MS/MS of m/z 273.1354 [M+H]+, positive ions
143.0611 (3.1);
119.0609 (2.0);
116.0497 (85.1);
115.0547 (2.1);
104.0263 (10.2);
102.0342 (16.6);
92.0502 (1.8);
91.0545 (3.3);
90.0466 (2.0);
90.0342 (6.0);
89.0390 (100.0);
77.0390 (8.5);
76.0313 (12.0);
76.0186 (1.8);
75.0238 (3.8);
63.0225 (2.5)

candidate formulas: C9H19F3N4S (-0.5 ppm), C8H22Cl2N6 (-0.6 ppm), C14H16N4O2 (+2.9 ppm), C9H22FN2O4P (-7.3 ppm); 19 CHNOPSFCl formulas within 10 ppm
formula: C14H16N4O2
smiles: CC1COCCN1C(=O)c1ccccc1-n1ccnn1
instrument: Bruker timsTOF Pro 2
collision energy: 60 eV
ccs: 229.3
